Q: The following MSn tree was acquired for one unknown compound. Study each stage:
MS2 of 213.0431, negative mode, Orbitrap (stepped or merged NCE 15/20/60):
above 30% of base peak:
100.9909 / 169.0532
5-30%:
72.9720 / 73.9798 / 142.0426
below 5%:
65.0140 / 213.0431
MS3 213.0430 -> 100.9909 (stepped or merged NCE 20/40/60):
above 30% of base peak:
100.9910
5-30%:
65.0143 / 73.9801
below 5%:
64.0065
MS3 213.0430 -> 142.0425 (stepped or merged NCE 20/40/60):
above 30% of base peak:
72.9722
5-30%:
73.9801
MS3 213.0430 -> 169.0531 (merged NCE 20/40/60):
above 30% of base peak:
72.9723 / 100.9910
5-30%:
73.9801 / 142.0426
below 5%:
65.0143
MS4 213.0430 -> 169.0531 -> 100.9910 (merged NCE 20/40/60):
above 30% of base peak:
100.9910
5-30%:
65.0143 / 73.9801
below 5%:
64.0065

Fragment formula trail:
C9H10ClN2O2- -(C6H8O2)-> C3H2ClN2-
C9H10ClN2O2- -(CO2)-> C8H10ClN2- -(C5H8)-> C3H2ClN2-
Question: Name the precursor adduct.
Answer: [M-H]-
Question: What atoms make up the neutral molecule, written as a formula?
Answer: C9H11ClN2O2
Question: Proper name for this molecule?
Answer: 4-chloro-1-cyclopentyl-1H-pyrazole-5-carboxylic acid
Question: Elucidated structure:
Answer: O=C(O)c1c(Cl)cnn1C1CCCC1
